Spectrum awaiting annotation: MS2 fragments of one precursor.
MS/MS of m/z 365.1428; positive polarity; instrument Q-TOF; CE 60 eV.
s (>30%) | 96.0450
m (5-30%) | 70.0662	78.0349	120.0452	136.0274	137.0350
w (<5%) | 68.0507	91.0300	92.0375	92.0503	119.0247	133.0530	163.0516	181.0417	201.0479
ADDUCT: [M+H]+
FORMULA: C17H18F2N4O3
GROUPS: urea; pyridine; pyrrolidine
SMILES: O=C(Nc1cccnc1OCC(F)F)N1CCC(Oc2cccnc2)C1
